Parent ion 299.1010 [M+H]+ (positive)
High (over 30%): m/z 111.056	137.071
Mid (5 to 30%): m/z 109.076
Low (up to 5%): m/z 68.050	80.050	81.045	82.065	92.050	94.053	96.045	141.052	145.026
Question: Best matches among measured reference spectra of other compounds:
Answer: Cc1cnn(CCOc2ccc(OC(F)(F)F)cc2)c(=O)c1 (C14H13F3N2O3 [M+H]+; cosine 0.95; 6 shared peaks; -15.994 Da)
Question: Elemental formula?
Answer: C14H13F3N2O2
Question: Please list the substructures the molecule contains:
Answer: benzene ring, trifluoromethyl
Question: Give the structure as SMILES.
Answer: Cc1cnn(CCOc2ccc(C(F)(F)F)cc2)c(=O)c1
Question: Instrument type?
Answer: Bruker timsTOF Pro 2
Question: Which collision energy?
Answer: 40 eV
Question: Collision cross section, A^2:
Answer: 165.1
